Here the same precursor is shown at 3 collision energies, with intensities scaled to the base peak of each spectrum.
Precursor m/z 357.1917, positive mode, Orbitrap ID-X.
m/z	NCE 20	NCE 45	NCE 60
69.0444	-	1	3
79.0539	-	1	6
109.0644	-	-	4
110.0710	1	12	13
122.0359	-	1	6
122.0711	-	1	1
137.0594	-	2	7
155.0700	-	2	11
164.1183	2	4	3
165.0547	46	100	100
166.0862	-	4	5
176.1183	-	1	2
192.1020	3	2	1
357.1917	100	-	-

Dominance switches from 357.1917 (C19H25N4O3+) to 165.0547 (C9H9O3+) across the collision energy range.
1. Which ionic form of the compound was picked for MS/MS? [M+H]+
2. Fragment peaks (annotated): 165.0547 C9H9O3+, 110.0710 C5H8N3+
3. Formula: C19H24N4O3
4. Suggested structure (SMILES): COc1ccc(C(=O)N2CCC(Nc3ccnc(C)n3)CC2)cc1OC
